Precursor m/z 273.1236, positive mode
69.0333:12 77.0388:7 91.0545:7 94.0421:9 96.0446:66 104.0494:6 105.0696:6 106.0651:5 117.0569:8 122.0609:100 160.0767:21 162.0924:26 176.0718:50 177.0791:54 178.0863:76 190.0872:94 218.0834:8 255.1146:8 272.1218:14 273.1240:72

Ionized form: [M+H]+. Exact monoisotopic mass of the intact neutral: 272.1161. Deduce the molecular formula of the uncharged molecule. C15H16N2O3. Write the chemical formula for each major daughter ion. 190.0872 C11H12NO2+; 178.0863 C10H12NO2+; 177.0791 C10H11NO2+; 122.0609 C7H8NO+; 96.0446 C5H6NO+. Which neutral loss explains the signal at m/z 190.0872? C4H5NO. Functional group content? amide; lactam; benzene ring; alkyne. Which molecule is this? 2-[4-(2-oxopyrrolidin-1-yl)phenoxy]-N-(prop-2-yn-1-yl)acetamide. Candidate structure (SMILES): C(#C)CNC(=O)COc1ccc(N2CCCC2=O)cc1. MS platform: Bruker timsTOF Pro 2. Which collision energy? stepped 20/40/60 eV. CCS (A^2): 167.7.
